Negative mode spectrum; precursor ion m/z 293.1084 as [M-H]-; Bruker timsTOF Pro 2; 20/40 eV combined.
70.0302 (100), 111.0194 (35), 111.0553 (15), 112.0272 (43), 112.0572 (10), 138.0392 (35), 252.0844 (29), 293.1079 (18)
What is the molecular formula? C13H18N4O2S. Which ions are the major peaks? 138.0392 C7H8NS-, 111.0553 C5H7N2O-. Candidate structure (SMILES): s1ccnc1C(C)(CC)NC(=O)Nc1c(C)noc1C.
